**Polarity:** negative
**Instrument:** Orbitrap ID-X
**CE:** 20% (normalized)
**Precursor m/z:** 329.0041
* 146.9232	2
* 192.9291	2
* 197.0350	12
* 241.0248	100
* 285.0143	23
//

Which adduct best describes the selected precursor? [M-H]-
neutral_monoisotopic_mass: 330.0124
Which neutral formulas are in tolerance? C16H11O4PS (-0.6 ppm), C14H6N2O8 (-3.1 ppm), C10H14Cl2FN2O3P (+3.2 ppm), C10H2F4N6O3 (-3.3 ppm), C10H8ClFN6O2S (+3.6 ppm); 58 CHNOPSFCl formulas within 5 ppm
Which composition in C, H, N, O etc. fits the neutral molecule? C14H6N2O8
What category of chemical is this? Organoheterocyclic compounds > Quinolines and derivatives > Pyrroloquinolines
Candidate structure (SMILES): C1(=O)C(=O)c2nc(C(=O)O)cc(C(=O)O)c2-c2[nH]c(C(=O)O)cc21
Chemical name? pyrroloquinoline quinone
Producing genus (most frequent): Theonella
